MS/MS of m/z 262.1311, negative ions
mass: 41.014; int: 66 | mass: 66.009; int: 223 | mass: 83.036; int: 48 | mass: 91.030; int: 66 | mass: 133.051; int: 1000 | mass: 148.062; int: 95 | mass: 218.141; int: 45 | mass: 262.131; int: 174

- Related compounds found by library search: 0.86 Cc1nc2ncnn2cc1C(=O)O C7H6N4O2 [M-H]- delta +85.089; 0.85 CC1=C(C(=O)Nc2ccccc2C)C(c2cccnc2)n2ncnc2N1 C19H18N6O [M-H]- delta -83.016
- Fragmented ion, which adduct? [M-H]-
- Possible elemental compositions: C12H17N5O2 (+0.6 ppm), C12H25NOS2 (+2.4 ppm), C9H18FN5O3 (-3.8 ppm), C7H18ClN9 (+3.8 ppm)
- Elemental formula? C12H17N5O2
- Assign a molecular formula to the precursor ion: C12H16N5O2-
- Which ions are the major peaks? 218.141 C11H16N5-; 148.062 C6H6N5-; 133.051 C6H5N4-
- What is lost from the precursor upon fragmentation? CO2 (carbon dioxide) to 218.141
- Elucidated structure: CCCCC(Nc1cc(C)nc2ncnn12)C(=O)O
- Which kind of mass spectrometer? Orbitrap ID-X
- Energy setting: stepped or merged NCE 20/30/60
